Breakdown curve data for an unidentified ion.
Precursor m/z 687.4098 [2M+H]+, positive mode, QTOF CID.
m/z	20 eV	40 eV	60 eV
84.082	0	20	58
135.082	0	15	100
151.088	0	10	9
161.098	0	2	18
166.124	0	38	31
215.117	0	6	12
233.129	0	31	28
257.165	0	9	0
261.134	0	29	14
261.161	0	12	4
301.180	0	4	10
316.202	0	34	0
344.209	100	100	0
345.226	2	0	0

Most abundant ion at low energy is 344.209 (C18H26N5O2+); at high energy it is 135.082 (C9H11O+).
Formula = C18H25N5O2
Smiles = C1(n2cc(C(=O)N(C)CCc3ccccc3OC)nn2)CCNCC1
